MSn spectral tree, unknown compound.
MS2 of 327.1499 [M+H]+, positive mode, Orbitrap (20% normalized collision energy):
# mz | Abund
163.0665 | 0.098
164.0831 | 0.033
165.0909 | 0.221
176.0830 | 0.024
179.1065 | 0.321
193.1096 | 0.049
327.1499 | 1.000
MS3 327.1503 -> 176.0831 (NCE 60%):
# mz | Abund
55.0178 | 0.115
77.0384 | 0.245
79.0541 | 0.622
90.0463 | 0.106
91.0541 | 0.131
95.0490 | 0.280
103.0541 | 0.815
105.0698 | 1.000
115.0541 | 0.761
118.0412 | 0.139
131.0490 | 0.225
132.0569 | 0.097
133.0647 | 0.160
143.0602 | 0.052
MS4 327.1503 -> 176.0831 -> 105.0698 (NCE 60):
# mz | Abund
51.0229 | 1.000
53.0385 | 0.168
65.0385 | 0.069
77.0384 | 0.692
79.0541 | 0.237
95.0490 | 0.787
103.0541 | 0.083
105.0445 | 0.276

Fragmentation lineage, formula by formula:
C19H20FN2O2+ -(C8H8FN2)-> C11H12O2+ -(C3H3O2)-> C8H9+
{"formula": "C19H19FN2O2", "smiles": "COc1cc2c(cc1OC)CN(Cc1ccc(C#N)cc1F)CC2"}
